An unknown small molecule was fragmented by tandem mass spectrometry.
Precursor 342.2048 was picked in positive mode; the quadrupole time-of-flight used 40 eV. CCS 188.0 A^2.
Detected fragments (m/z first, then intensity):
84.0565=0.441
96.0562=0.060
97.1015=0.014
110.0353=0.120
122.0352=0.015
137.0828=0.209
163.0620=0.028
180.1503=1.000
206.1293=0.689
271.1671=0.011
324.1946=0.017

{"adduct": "[M+H]+", "formula": "C17H23N7O", "rdbe": "10", "name": "3-[1-(2-cyanoethyl)-1H-pyrazol-3-yl]-1-[3-(cyclohexylmethyl)-1H-pyrazol-5-yl]urea", "smiles": "C1CCCC(Cc2cc(NC(=O)Nc3ccn(CCC#N)n3)[nH]n2)C1"}
